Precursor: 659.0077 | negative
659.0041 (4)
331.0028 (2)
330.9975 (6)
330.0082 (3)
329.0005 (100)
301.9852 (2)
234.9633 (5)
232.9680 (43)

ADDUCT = [2M-H]-
FORMULA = C12H11ClN2O5S
PRECURSOR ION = C24H21Cl2N4O10S2-
GROUPS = carboxylic acid, sulfonamide, benzene ring, aryl chloride
SMILES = c1(C)oncc1NS(=O)(=O)c1cc(Cl)c(C)c(C(=O)O)c1
INSTRUMENT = Bruker timsTOF Pro 2
COLLISION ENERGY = 20 eV
CCS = 229.7
